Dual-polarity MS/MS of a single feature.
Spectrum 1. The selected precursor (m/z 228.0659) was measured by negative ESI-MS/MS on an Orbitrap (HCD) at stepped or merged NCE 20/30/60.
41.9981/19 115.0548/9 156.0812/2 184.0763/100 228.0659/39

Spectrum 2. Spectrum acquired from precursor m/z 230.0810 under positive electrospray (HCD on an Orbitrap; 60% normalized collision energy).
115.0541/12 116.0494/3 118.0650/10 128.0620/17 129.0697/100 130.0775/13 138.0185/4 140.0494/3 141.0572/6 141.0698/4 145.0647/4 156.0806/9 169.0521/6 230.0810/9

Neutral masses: 229.0732 from 228.0659 as [M-H]-; 229.0737 from 230.0810 as [M+H]+.
Question: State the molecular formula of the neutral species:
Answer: C13H11NO3
Question: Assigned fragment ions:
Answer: from the [M-H]- precursor, 184.0763 C12H10NO-, 41.9981 CNO-
Question: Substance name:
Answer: 6-(3-methylphenyl)-2-oxo-1,2-dihydropyridine-3-carboxylic acid
Question: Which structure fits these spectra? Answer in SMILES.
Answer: Cc1cccc(-c2ccc(C(=O)O)c(=O)[nH]2)c1
